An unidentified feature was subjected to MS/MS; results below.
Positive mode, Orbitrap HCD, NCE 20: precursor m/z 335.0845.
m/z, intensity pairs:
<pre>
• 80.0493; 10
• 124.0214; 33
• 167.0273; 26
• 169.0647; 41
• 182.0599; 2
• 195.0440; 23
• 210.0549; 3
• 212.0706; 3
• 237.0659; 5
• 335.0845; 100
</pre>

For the [M+H]+ case the neutral comes to 335.0845 - 1.0073 = 334.0772 Da.
My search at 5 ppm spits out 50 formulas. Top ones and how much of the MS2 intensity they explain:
C9H12F2N8O2S +0.1 ppm, 100%
C19H14N2O2S -1.1 ppm, 100%
C10H16FN6O2PS -1.5 ppm, 100%
C11H16ClFN6OS -2.0 ppm, 100%
C12H11FN8OS +3.5 ppm, 80%
Coverage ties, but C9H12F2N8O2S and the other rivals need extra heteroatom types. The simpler C19H14N2O2S is right (-1.1 ppm; RDBE 14).
Main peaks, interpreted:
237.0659 C14H9N2O2+, loss of C5H6S
212.0706 C13H10NO2+, loss of C6H5NS
195.0440 C13H7O2+, loss of C6H8N2S
169.0647 C12H9O+, loss of C7H6N2OS
167.0273 C7H7N2OS+, loss of C12H8O
124.0214 C6H6NS+, loss of C13H9NO2
Interpreted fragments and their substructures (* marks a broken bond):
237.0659 *C=NNC(=O)c1cc2c(ccc3ccccc32)o1
212.0706 *NC(=O)c1cc2c(ccc3ccccc32)o1
195.0440 *C(=O)c1cc2c(ccc3ccccc32)o1
169.0647 *c1cc2c(ccc3ccccc32)o1
Assigned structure Cc1ccsc1C=NNC(=O)c1cc2c(ccc3ccccc32)o1; molecular formula C19H14N2O2S.
